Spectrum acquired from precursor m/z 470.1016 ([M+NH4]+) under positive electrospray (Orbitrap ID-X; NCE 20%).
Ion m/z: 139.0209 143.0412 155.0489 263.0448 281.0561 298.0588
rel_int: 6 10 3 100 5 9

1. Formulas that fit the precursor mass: C20H18F2N2O4S2 (+0.4 ppm), C21H18ClFO8 (+0.8 ppm), C15H27ClFO6PS2 (+4.1 ppm); 200 CHNOPSFCl formulas within 5 ppm
2. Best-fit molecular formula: C20H18F2N2O4S2
3. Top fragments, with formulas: 143.0412 C6H5F2N2+; 139.0209 C7H7OS+
4. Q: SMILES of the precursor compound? S(=O)(=O)(Nc1cc(F)c(F)cc1NS(=O)(=O)c1ccc(C)cc1)c1ccc(C)cc1
